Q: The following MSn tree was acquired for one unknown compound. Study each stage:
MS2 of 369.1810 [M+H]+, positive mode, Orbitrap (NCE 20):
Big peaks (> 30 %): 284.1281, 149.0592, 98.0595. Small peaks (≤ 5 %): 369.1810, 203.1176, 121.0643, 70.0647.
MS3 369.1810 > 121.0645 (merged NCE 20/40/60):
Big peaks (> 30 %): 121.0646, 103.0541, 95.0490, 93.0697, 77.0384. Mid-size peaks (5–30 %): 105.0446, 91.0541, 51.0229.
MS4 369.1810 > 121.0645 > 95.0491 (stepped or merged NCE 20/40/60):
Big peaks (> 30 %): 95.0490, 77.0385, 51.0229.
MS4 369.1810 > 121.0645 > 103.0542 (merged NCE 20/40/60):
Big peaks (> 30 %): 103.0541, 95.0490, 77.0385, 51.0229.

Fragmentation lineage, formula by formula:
C21H25N2O4+ -(C13H16N2O3)-> C8H9O+ -(C2H2)-> C6H7O+
C21H25N2O4+ -(C13H16N2O3)-> C8H9O+ -(H2O)-> C8H7+
formula: C21H24N2O4
smiles: CCOc1ccccc1C(=O)N(CN1CCCC1=O)c1ccccc1OC
